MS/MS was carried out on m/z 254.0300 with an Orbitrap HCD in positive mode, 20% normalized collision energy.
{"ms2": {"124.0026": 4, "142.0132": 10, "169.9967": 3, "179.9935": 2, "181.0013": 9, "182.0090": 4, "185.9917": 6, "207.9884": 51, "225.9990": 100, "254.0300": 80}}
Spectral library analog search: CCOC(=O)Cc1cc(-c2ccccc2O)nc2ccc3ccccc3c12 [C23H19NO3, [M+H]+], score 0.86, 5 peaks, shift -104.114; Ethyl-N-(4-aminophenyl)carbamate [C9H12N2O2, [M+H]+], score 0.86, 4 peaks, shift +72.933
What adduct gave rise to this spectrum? [M+H]+
How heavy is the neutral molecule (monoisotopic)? 253.0231
State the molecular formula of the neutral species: C11H11NO2S2
Unsaturation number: 7
SMILES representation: CCOC(=O)c1c(-c2cccs2)csc1N
